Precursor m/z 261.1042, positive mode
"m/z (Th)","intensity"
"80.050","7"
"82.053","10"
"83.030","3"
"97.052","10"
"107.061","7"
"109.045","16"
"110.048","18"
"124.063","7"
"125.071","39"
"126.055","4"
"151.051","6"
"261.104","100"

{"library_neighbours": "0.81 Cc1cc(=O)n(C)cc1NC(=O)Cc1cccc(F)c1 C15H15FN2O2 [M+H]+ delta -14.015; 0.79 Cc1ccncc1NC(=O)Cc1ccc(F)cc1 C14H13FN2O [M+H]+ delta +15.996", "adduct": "[M+H]+", "neutral_mass": "260.0961", "formula": "C14H13FN2O2", "diagnostic_ions": "109.045 = fluorobenzyl", "groups": "amide; benzene ring; pyridine; aryl fluoride", "smiles": "Cn1cc(NC(=O)Cc2ccccc2F)ccc1=O", "instrument": "Bruker timsTOF Pro 2", "collision_energy": "20/40/60 eV combined", "ccs": "160.9"}
